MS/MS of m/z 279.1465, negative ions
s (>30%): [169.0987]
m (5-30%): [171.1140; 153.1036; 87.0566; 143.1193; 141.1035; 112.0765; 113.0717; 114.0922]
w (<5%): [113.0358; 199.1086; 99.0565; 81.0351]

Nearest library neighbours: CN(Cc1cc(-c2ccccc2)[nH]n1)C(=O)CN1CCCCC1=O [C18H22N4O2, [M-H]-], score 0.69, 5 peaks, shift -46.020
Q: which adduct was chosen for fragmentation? [M-H]-
Formulas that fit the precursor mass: C13H20N4O3 (+0.8 ppm), C11H22F2N4S (+1.6 ppm), C12H24O7 (+5.6 ppm), C12H25ClN2O3 (-5.7 ppm), C13H20F4N2 (-8.9 ppm); 12 CHNOPSFCl formulas within 10 ppm
MolecularFormula: C13H20N4O3
Give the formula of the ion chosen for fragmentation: C13H19N4O3-
Note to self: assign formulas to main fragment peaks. 171.1140 C8H15N2O2-, 169.0987 C8H13N2O2-, 153.1036 C8H13N2O-, 143.1193 C7H15N2O-, 87.0566 C3H7N2O-
Identify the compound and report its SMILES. CN(Cc1ncc[nH]1)C(=O)CN1CCCCC(O)C1=O
What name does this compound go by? 2-(3-hydroxy-2-oxoazepan-1-yl)-N-[(1H-imidazol-2-yl)methyl]-N-methylacetamide
MS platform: Bruker timsTOF Pro 2
CE: 40 eV
CCS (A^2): 162.4
